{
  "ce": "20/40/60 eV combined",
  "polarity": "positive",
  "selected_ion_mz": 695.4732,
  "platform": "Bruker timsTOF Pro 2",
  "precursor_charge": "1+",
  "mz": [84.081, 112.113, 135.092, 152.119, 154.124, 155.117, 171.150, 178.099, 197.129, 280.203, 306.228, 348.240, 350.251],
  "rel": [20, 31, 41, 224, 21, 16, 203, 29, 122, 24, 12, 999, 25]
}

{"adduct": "[2M+H]+", "formula": "C18H29N5O2", "smiles": "CC(=O)N1CCC(CCNC(=O)N2CCCCC2c2cn[nH]c2)CC1"}
